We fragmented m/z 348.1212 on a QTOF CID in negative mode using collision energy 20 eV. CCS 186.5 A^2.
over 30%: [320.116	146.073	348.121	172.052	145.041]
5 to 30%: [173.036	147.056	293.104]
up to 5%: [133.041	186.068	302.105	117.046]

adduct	[M-H]-
neutral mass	349.1287
precursor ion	C17H14N7O2-
fragments	173.036 C9H5N2O2-; 172.052 C9H6N3O-; 147.056 C8H7N2O-; 146.073 C8H8N3-; 145.041 C8H5N2O-; 133.041 C7H5N2O-
formula	C17H15N7O2
rdbe	14
groups	amide, benzene ring, imidazole
name	N-[4-methyl-3-(1H-1,2,3,4-tetrazol-1-yl)phenyl]-2-(2-oxo-2,3-dihydro-1H-1,3-benzodiazol-1-yl)acetamide
smiles	Cc1ccc(NC(=O)Cn2c(=O)[nH]c3ccccc32)cc1-n1cnnn1
